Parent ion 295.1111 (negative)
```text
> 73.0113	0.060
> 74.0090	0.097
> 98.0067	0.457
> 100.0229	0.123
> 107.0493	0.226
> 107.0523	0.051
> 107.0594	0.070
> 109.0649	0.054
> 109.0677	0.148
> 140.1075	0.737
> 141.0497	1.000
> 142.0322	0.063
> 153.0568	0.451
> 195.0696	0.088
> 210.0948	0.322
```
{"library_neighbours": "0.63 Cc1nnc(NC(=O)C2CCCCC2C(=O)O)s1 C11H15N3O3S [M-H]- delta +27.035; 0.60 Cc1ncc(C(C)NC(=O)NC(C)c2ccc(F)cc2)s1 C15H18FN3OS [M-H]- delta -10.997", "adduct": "[M-H]-", "formula": "C14H20N2O3S", "precursor_ion": "C14H19N2O3S-", "fragments": "210.0948 C11H16NOS-; 153.0568 C8H9O3-; 141.0497 C6H9N2S-; 140.1075 C8H14NO-; 98.0067 C4H4NS-", "smiles": "Cc1nc(CN(C)C(=O)C2CCCC(C(=O)O)C2)cs1", "name": "3-{methyl[(2-methyl-1,3-thiazol-4-yl)methyl]carbamoyl}cyclohexane-1-carboxylic acid", "instrument": "Bruker timsTOF Pro 2", "collision_energy": "40 eV", "ccs": "174.7"}
